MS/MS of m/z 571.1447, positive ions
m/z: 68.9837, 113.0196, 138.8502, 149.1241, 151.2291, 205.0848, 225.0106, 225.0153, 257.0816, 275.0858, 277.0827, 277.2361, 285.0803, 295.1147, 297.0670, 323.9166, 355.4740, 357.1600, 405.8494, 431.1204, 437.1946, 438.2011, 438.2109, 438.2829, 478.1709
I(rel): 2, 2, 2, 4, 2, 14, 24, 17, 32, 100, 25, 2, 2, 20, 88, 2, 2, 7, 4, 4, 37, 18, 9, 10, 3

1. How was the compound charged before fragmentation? [2M+Na]+
2. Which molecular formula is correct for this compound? C14H14N2O2S
3. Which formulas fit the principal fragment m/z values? 297.0670 C14H14N2NaO2S+
4. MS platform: Bruker timsTOF Pro 2
5. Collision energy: 40 eV
6. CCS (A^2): 221.0
